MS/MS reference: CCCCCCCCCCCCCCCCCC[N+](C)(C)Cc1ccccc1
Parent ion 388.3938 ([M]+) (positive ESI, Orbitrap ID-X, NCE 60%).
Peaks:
58.065 458
65.038 30
91.054 999
296.332 50
